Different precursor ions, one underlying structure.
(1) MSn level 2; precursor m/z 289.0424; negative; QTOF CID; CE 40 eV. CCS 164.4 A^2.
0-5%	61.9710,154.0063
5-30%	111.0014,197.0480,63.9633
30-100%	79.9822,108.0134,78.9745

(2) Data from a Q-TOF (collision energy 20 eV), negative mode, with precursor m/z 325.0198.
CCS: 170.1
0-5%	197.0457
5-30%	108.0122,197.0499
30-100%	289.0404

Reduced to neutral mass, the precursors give 290.0497 from 289.0424 as [M-H]-, 290.0504 from 325.0198 as [M+Cl]-.
Formula: C11H15ClN2O3S
Fragments: from the [M+Cl]- precursor, 289.0404 C11H14ClN2O3S-; 108.0122 C2H6NO2S-
Smiles: CCS(=O)(=O)NCCNC(=O)c1ccc(Cl)cc1
